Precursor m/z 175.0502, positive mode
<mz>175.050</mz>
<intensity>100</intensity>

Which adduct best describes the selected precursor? [M+H]+
Which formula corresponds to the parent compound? C9H6N2O2
Formula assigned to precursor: C9H7N2O2+
MS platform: Orbitrap ID-X
Energy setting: NCE 20
